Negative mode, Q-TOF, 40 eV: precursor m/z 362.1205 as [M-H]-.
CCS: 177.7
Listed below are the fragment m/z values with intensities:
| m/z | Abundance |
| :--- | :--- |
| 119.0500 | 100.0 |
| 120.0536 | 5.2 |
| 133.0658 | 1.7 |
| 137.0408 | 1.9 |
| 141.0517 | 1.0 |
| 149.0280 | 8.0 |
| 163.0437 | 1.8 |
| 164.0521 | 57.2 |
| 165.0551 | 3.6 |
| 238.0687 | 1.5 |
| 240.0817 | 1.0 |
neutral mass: 363.1282
precursor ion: C19H18F2NO4-
fragments: 164.0521 C9H7FNO-; 149.0280 C8H4FNO-; 119.0500 C8H7O-
formula: C19H19F2NO4
rdbe: 10
groups: carboxylic acid, amide, benzene ring, aryl fluoride
smiles: CC(NC(=O)C(C)c1c(F)cccc1F)c1ccc(OCC(=O)O)cc1
